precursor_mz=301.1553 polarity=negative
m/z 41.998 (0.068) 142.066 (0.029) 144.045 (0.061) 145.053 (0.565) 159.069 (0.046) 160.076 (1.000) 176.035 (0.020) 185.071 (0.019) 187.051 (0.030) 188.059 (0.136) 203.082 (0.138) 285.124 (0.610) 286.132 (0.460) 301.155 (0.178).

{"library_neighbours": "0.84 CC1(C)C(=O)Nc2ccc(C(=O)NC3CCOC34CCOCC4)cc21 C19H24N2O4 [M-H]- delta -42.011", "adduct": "[M-H]-", "formula": "C17H22N2O3", "fragments": "285.124 C16H17N2O3-; 160.076 C10H10NO-; 145.053 C9H7NO-", "rdbe": "8", "smiles": "c1c(C(=O)NC2CCC(O)CC2)ccc2c1C(C)(C)C(=O)N2", "instrument": "Orbitrap ID-X", "collision_energy": "NCE 60"}
